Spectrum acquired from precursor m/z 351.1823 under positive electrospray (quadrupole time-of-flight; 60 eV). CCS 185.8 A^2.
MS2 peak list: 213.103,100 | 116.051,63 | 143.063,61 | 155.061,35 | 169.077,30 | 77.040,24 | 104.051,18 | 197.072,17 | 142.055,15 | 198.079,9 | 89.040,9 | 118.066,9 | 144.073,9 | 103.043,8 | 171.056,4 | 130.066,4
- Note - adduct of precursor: [M+H]+
- What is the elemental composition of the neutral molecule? C20H22N4O2
- Which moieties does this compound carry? amide, methoxy, benzene ring, pyridine, pyrazole
- Annotated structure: c1cccc(-n2nc(C(=O)N(C)c3ccc(OC)nc3)cc2C(C)C)c1
